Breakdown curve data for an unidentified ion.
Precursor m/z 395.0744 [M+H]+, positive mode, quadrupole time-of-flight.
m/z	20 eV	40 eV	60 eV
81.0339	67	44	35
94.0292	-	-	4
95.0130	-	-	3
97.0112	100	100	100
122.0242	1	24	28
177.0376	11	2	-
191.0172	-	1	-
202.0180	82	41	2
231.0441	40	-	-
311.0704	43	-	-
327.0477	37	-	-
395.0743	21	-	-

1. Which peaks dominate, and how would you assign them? 327.0477 C13H15N2O4S2+; 311.0704 C13H15N2O5S+; 202.0180 C7H8NO4S+; 177.0376 C10H9OS+; 122.0242 C6H4NO2+; 97.0112 C5H5S+; 81.0339 C5H5O+
2. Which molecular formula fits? C17H18N2O5S2
3. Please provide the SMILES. c1ccoc1CN(Cc1cccs1)C(=O)c1ccc(CNS(C)(=O)=O)o1
